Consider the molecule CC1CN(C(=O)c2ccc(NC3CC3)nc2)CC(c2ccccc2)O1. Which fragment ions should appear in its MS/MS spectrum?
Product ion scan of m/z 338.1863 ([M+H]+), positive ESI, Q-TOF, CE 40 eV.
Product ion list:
78.0349:4 [C5H4N+] / 94.0658:26 / 106.0294:6 [C6H4NO+] / 118.0661:3 [C8H8N+] / 121.0402:10 [C6H5N2O+] / 133.0764:9 [C8H9N2+] / 134.0605:3 [C8H8NO+] / 134.0844:4 [C8H10N2+] / 135.0924:5 [C8H11N2+] / 136.0773:15 [C8H10NO+] / 147.0562:3 [C8H7N2O+] / 161.0719:23 [C9H9N2O+] / 163.0874:100 [C9H11N2O+] / 176.1076:3 [C11H14NO+] / 190.0981:4 [C10H12N3O+] / 338.1874:48 [C20H24N3O2+]
